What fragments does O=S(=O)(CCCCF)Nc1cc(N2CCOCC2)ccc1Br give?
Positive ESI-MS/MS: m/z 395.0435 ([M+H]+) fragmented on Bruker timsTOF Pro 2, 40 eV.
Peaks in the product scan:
120.069 26
147.092 36 C9H11N2+
176.094 12 C10H12N2O+
177.103 30 C10H13N2O+
178.110 40 C10H14N2O+
197.980 10
256.021 82
258.083 74
285.107 11 C13H18FN2O2S+
315.118 15 C14H20FN2O3S+
316.126 100 C14H21FN2O3S+
CCS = 177.0
